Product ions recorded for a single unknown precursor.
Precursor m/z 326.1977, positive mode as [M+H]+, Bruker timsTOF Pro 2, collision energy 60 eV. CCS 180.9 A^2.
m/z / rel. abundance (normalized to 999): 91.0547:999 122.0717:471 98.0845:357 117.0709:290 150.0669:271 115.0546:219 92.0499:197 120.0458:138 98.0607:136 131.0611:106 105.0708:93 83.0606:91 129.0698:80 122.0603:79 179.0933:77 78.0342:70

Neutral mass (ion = [M+H]+): 326.1977 - 1.0073 = 325.1904 Da.
Got 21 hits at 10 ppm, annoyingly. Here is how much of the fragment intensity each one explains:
C18H23N5O +0.5 ppm, 100%
C15H24FN5O2 -3.0 ppm, 100%
C16H28N3O2P -4.6 ppm, 100%
Fragment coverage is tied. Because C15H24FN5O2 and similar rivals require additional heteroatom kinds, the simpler C18H23N5O is chosen (+0.5 ppm; RDBE 10).
Proposed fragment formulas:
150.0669 C7H8N3O+, loss of C11H16N2
122.0717 C6H8N3+, loss of C12H16N2O
120.0458 C7H6NO+, loss of C11H18N4
117.0709 C9H9+, loss of C9H15N5O
115.0546 C9H7+, loss of C9H17N5O
98.0845 C5H10N2+, loss of C13H14N3O
98.0607 C5H8NO+, loss of C13H16N4
92.0499 C6H6N+, loss of C12H18N4O
91.0547 C7H7+, loss of C11H17N5O; benzyl/tropylium
Substructures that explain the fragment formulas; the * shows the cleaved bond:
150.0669 *C(=O)C1CCc2nncn2C1
122.0717 *C1CCc2nncn2C1
117.0709 *CC(*)Cc1ccccc1
115.0546 *CC(*)Cc1ccccc1
Spectrum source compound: O=C(C1CCc2nncn2C1)N1CCNC(Cc2ccccc2)C1, C18H23N5O.
